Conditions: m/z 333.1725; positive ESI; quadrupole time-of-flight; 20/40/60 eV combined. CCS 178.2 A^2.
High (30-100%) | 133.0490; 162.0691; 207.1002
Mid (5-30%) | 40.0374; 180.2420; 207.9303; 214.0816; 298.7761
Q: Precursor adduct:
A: [M+H]+
Q: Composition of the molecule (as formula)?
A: C17H21FN4O2
Q: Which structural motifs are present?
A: amide; benzene ring; aryl fluoride
Q: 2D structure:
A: Cc1c(NC(=O)CC2CCCCO2)nnn1Cc1ccccc1F
